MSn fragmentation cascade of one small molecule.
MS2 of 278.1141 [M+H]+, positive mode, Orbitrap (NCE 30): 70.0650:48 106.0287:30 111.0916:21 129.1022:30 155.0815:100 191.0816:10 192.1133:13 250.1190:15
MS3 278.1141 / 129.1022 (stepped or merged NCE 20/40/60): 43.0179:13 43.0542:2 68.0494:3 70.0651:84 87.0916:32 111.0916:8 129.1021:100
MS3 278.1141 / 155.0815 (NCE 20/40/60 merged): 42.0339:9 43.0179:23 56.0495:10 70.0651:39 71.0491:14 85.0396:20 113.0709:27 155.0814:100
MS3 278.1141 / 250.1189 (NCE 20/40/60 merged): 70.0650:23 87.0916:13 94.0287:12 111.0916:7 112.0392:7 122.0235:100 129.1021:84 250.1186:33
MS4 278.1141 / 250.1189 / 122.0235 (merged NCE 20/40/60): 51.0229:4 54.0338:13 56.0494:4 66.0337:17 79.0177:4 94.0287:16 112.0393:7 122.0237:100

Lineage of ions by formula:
C13H16N3O4+, minus C7H3NO3 gives C6H13N2O+
C13H16N3O4+, minus C6H5NO2 gives C7H11N2O2+
C13H16N3O4+, minus CO gives C12H16N3O3+, minus C6H12N2O gives C6H4NO2+
{"formula": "C13H15N3O4", "smiles": "CC(=O)NC1CCN(C(=O)c2ccc(C(=O)O)nc2)C1"}
